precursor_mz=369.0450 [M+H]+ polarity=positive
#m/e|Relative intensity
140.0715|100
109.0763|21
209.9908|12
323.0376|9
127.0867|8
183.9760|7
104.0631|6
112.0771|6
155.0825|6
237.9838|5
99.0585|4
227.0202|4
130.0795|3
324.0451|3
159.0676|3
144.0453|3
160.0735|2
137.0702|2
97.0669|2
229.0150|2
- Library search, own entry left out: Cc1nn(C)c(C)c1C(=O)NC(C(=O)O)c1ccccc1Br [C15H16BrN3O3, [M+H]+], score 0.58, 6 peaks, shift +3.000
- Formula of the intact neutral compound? C15H17BrN2O4
- Assigned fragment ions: 227.0202 C9H12BrN2+; 209.9908 C9H9BrN+; 183.9760 C7H7BrN+; 155.0825 C7H11N2O2+; 140.0715 C7H10NO2+; 127.0867 C6H11N2O+; 112.0771 C6H10NO+; 109.0763 C6H9N2+
- Any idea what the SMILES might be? O=C(O)CCCC(=O)N1CCNC(=O)C1c1ccc(Br)cc1
- Known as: 5-[2-(4-bromophenyl)-3-oxopiperazin-1-yl]-5-oxopentanoic acid
- Instrument: Bruker timsTOF Pro 2
- Collision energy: 40 eV
- Collision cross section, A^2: 178.8
